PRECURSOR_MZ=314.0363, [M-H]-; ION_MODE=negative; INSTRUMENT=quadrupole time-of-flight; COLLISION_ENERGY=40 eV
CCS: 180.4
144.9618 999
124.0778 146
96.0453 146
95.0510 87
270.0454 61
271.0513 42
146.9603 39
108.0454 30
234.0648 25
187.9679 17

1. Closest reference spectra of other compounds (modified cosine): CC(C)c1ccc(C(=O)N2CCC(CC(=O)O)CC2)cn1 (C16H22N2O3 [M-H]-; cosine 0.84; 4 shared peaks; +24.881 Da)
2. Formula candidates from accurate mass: C7H15Cl2N7OS (0.0 ppm), C14H15Cl2NO3 (+2.2 ppm), C15H7F2N3O3 (-6.3 ppm); 70 CHNOPSFCl formulas within 10 ppm
3. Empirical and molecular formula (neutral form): C14H15Cl2NO3
4. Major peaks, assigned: 270.0454 C13H14Cl2NO-; 144.9618 C6H3Cl2-; 124.0778 C7H10NO-; 96.0453 C5H6NO-; 95.0510 C6H7O-
5. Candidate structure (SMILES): O=C(O)CC1CCN(C(=O)c2ccc(Cl)c(Cl)c2)CC1
